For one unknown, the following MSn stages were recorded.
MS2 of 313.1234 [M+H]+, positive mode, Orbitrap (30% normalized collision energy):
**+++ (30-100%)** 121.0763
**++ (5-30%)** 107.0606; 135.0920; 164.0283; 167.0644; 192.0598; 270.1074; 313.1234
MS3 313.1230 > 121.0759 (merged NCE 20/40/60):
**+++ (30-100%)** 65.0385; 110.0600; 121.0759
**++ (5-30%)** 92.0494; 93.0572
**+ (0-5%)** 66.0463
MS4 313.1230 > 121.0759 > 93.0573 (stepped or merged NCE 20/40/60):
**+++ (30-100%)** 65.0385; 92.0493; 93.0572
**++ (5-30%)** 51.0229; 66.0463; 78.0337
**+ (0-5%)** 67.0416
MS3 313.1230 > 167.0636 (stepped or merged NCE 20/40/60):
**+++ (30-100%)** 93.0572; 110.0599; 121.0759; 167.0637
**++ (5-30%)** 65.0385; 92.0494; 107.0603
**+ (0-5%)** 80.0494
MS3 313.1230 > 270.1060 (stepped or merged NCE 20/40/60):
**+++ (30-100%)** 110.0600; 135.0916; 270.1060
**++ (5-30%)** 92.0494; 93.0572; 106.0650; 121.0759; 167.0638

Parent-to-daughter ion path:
C15H17N6S+ -(C8H8N4S)-> C7H9N2+ -(CH2N)-> C6H7N+
C15H17N6S+ -(C7H6N4)-> C8H11N2S+
C15H17N6S+ -(HN3)-> C15H16N3S+
Elemental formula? C15H16N6S
Structural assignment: c1ccc(-n2nnnc2SCCNCc2ccccn2)cc1
